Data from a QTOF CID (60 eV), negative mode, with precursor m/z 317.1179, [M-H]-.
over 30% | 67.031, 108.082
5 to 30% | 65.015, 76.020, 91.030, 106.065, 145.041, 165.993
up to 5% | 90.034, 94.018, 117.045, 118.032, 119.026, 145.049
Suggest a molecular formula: C16H19ClN4O. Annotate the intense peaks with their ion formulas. 108.082 C7H10N-, 67.031 C3H3N2-, 65.015 C3HN2-. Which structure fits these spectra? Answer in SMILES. CC(NC(=O)c1ccnn1C1CCCC1)c1ccc(Cl)cn1.
